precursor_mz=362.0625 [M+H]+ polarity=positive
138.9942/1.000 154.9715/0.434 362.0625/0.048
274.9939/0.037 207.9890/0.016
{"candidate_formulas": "C11H7F4N7O3 (+1.6 ppm), C15H11N3O8 (+1.7 ppm), C15H15Cl2F2N3O (-2.2 ppm), C18H16ClNO3S (+3.5 ppm), C8H14ClF2N7O3S (+4.7 ppm); 64 CHNOPSFCl formulas within 5 ppm", "formula": "C18H16ClNO3S", "rdbe": "11", "smiles": "O=C(Oc1ccccc1C(=S)N1CCOCC1)c1ccc(Cl)cc1", "name": "2-(4-morpholinylcarbothioyl)phenyl 4-chlorobenzoate", "instrument": "Orbitrap ID-X", "collision_energy": "20% (normalized)"}
